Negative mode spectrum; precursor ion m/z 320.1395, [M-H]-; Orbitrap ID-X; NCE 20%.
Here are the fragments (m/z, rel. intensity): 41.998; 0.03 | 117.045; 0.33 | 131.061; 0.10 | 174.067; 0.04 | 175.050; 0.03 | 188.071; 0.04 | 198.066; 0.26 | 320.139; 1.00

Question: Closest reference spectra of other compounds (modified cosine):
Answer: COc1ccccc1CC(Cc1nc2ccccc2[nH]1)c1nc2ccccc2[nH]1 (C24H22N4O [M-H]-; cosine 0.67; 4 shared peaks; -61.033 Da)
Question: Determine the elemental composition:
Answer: C19H19N3O2
Question: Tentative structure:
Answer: O=C(Cn1cnc2ccccc21)NCC1Cc2ccccc2CO1
